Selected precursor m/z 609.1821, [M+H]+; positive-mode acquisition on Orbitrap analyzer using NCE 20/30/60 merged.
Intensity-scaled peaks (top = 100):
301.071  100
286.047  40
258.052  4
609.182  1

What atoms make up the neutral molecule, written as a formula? C28H32O15
Name: Neodiosmin
Structure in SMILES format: C1(C)OC(OC2C(Oc3cc(O)c4c(=O)cc(-c5ccc(OC)c(O)c5)oc4c3)OC(CO)C(O)C2O)C(O)C(O)C1O
Which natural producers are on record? Citrus maxima, Citrus reticulata, Citrus deliciosa, Citrus unshiu
